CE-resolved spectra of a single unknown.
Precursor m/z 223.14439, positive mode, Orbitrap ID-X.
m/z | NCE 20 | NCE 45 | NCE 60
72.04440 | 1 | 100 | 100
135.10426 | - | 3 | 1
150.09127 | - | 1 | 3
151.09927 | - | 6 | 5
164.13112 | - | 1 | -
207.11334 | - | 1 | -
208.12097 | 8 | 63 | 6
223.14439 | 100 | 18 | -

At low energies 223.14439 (C12H19N2O2+) dominates the spectrum; 72.04440 (C3H6NO+) does so at high energies.
{"adduct": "[M]+", "fragments": "208.12097 C11H16N2O2+; 72.04440 C3H6NO+", "formula": "C12H19N2O2+", "class": "Phenoxy compounds", "smiles": "CN(C)C(=O)Oc1cccc([N+](C)(C)C)c1", "name": "Neostigmine"}
